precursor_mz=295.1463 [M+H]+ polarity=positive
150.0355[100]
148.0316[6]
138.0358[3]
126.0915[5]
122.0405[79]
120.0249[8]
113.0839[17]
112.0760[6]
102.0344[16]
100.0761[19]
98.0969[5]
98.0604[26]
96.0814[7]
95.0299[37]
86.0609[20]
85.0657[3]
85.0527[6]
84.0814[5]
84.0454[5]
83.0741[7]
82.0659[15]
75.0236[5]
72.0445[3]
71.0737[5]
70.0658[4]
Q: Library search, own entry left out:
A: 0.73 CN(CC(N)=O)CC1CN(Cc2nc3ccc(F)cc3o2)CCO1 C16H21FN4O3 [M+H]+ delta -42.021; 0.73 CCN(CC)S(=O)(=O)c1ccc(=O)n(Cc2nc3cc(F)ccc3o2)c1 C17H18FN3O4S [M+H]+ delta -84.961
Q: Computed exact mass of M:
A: 294.1380
Q: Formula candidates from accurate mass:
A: C8H19FN8OS (+1.2 ppm), C15H19FN2O3 (+3.6 ppm), C12H23FN2O3S (-7.9 ppm), C10H19F5N2O2 (+8.0 ppm), C15H22ClF3 (+9.6 ppm); 27 CHNOPSFCl formulas within 10 ppm
Q: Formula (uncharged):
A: C15H19FN2O3
Q: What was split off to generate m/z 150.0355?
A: C7H15NO2
Q: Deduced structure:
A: COCC1(C)CN(Cc2nc3cc(F)ccc3o2)CCO1
Q: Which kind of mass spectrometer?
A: Bruker timsTOF Pro 2
Q: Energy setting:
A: 60 eV
